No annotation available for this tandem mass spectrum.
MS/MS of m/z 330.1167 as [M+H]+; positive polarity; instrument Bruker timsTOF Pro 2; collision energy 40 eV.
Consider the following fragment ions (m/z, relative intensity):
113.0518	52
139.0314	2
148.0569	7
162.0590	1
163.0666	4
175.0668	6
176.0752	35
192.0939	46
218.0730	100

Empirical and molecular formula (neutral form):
C16H13F2N5O
Q: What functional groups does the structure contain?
urea; benzene ring; pyridine; imidazole; aryl fluoride
Structure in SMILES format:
c1cncc(F)c1NC(=O)NCc1ccc(-n2ccnc2)c(F)c1
